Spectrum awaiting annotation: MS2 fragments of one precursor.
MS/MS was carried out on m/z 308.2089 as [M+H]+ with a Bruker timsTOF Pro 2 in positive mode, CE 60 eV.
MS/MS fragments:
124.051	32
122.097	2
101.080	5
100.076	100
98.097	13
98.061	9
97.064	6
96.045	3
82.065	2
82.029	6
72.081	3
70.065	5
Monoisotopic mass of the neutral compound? 307.2008. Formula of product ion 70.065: C4H8N+. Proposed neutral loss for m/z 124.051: C10H20N2O. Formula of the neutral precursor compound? C15H25N5O2. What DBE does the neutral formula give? 6. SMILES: Cn1nncc1CC(=O)N1CCCC(CN2CCOCC2)C1. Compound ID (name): 2-(1-methyl-1H-1,2,3-triazol-5-yl)-1-[(3S)-3-[(morpholin-4-yl)methyl]piperidin-1-yl]ethan-1-one.
